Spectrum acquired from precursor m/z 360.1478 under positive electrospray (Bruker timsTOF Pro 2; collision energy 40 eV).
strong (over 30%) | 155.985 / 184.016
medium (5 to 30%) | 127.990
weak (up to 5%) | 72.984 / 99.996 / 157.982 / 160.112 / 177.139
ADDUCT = [M+H]+
CANDIDATE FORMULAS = C19H22ClN3O2 (+1.3 ppm), C11H26ClN5O4S (+3.1 ppm), C12H25NO11 (-6.2 ppm), C24H22ClN (-9.9 ppm); 69 CHNOPSFCl formulas within 10 ppm
FORMULA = C19H22ClN3O2
FRAGMENTS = 184.016 C8H7ClNO2+, 177.139 C11H17N2+, 160.112 C11H14N+, 155.985 C6H3ClNO2+, 127.990 C5H3ClNO+
SMILES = CCOc1ncc(C(=O)N2CCC(Cc3ccccn3)CC2)cc1Cl
